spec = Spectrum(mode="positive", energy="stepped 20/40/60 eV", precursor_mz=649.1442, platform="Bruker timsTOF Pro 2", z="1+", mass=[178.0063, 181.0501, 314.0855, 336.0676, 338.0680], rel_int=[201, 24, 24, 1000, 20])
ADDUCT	[2M+Na]+
FORMULA	C17H15NO3S
FRAGMENTS	336.0676 C17H15NNaO3S+; 178.0063 C7H7NaO2S+
SMILES	c1cccc(-c2nc(CS(=O)c3ccccc3OC)co2)c1
